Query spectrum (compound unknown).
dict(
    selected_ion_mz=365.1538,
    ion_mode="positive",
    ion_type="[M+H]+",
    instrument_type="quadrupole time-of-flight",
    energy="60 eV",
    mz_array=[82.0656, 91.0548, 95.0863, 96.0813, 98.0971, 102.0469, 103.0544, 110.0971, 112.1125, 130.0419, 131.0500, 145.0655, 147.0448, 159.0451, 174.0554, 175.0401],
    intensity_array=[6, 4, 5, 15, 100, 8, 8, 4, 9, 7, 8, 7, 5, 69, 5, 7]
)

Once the [M+H]+ adduct is accounted for, M = 365.1538 - 1.0073 = 364.1465 Da.
Formula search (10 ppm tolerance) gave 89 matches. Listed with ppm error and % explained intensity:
C17H22FN4O2P +0.2 ppm, 100%
C16H18F2N6O2 +1.6 ppm, 100%
C18H24N2O4S +2.3 ppm, 100%
Tied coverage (C18H24N2O4S / C16H18F2N6O2). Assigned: C18H24N2O4S | +2.3 ppm | RDBE 8
Explaining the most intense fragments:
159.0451 C10H7O2+, loss of C8H18N2O2S
131.0500 C9H7O+, loss of C9H18N2O3S
112.1125 C7H14N+, loss of C11H11NO4S
103.0544 C8H7+, loss of C10H18N2O4S
102.0469 C8H6+, loss of C10H19N2O4S
98.0971 C6H12N+, loss of C12H13NO4S
96.0813 C6H10N+, loss of C12H15NO4S
Cleavage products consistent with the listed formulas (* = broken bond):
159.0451 *Cc1c(C(*)=O)oc2ccccc12
131.0500 *Cc1c(*)oc2ccccc12
96.0813 *C1C(C)CCCN1*
Final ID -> c1cccc2c(CS(C)(=O)=O)c(C(=O)N3CCCC(C)C3CN)oc12 | C18H24N2O4S
